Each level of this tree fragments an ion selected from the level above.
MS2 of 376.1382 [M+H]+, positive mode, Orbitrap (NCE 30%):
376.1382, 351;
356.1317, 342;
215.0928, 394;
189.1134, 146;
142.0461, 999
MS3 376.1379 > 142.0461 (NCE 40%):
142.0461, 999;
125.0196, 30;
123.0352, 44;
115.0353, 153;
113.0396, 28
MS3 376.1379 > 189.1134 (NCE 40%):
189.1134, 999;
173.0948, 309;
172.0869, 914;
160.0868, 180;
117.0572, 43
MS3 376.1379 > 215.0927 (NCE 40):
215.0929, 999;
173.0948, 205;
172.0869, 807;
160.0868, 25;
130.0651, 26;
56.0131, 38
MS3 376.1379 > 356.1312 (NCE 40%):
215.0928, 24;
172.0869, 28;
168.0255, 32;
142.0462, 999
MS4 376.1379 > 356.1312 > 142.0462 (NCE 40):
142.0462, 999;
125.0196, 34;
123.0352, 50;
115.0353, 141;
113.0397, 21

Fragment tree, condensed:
C18H17F3N5O+ -(C11H11FN4O)-> C7H6F2N+
C18H17F3N5O+ -(C8H4F3NO)-> C10H13N4+
C18H17F3N5O+ -(C7H6F3N)-> C11H11N4O+
C18H17F3N5O+ -(FH)-> C18H16F2N5O+ -(C11H10N4O)-> C7H6F2N+
FORMULA	C18H16F3N5O
SMILES	Cn1nc(-c2cccnc2)cc1CNC(=O)Nc1ccc(C(F)(F)F)cc1
